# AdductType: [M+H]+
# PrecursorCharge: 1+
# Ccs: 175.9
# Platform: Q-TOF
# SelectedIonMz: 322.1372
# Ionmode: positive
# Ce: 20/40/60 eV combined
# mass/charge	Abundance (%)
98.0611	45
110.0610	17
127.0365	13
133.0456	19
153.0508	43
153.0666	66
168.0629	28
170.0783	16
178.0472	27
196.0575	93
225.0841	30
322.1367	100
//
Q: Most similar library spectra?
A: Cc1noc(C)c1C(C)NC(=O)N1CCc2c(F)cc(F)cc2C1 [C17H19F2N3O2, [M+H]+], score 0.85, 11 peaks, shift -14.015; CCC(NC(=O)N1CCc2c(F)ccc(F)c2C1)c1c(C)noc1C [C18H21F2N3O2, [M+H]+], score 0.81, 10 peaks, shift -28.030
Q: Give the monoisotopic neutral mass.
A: 321.1289
Q: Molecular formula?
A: C16H17F2N3O2
Q: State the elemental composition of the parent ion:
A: C16H18F2N3O2+
Q: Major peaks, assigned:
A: 225.0841 C11H11F2N2O+; 196.0575 C10H8F2NO+; 153.0666 C7H9N2O2+; 153.0508 C9H7F2+; 98.0611 C5H8NO+
Q: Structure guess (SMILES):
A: Cc1noc(C)c1CNC(=O)N1CCc2c(F)ccc(F)c2C1
